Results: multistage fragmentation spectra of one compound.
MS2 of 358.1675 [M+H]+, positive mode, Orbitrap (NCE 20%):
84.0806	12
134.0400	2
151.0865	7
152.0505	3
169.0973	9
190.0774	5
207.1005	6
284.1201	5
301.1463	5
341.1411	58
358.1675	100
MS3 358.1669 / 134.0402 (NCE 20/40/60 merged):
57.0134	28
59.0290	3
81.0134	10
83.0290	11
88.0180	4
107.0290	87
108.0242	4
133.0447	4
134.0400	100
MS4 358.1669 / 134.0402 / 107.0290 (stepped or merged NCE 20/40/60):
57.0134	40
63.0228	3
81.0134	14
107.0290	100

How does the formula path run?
C18H21FN5O2+, minus C10H16N4O2 gives C8H5FN+, minus CHN gives C7H4F+
FORMULA	C18H20FN5O2
SMILES	Cn1c(=O)cc(N2CCCC(N)C2)n(Cc2cc(F)ccc2C#N)c1=O
NAME	Trelagliptin
